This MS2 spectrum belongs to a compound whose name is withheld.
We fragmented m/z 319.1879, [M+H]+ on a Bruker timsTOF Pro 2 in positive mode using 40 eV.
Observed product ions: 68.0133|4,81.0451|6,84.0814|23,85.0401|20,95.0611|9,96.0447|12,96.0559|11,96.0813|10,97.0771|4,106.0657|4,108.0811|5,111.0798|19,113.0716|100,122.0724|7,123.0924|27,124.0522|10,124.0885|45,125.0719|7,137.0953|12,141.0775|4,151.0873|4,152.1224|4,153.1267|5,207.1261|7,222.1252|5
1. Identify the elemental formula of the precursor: C15H23N6O2+
2. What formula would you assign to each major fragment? 124.0885 C6H10N3+; 124.0522 C5H6N3O+; 123.0924 C7H11N2+; 113.0716 C5H9N2O+; 96.0559 C4H6N3+; 96.0447 C5H6NO+; 85.0401 C3H5N2O+; 84.0814 C5H10N+
3. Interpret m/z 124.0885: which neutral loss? C9H13N3O2
4. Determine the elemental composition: C15H22N6O2
5. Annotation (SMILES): CCn1cc(OC2CCCC2NC(=O)c2cnnn2CC)cn1
